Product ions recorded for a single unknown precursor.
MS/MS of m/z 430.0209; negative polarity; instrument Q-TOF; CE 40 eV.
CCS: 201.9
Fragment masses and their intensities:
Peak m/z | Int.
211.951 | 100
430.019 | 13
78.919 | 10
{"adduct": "[M-H]-", "formula": "C19H15BrFN3O3", "smiles": "O=C(NCc1cccc(N2CCOC2=O)c1)c1cc2c(F)cc(Br)cc2[nH]1"}
